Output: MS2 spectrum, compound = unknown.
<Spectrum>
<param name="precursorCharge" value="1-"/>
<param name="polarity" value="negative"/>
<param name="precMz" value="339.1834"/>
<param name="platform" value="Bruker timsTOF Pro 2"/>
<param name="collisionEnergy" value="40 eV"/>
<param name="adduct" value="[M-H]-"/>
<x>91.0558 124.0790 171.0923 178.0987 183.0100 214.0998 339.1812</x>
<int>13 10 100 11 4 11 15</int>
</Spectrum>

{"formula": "C19H24N4O2", "smiles": "Cc1c(C(=O)NC2CCC(=O)NC2(C)C)cnn1Cc1ccccc1"}
